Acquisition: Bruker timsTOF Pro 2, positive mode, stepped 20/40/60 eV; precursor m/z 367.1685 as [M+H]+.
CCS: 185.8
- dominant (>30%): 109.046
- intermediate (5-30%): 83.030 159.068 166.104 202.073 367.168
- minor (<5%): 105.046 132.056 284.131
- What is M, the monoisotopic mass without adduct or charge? 366.1604
- Ion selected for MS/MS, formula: C19H20FN6O+
- Assign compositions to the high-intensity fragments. 202.073 C9H8N5O+; 166.104 C10H13FN+; 109.046 C7H6F+
- Looking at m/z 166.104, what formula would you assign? C10H13FN+
- Product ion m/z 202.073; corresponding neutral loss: C10H12FN
- Marker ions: 109.046 = fluorobenzyl
- Based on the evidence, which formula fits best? C19H19FN6O
- In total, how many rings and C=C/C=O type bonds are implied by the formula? 13
- Substructures: urea, benzene ring, pyridine, aryl fluoride
- Give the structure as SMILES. O=C(NCc1cccnc1-n1cncn1)N(Cc1ccc(F)cc1)C1CC1
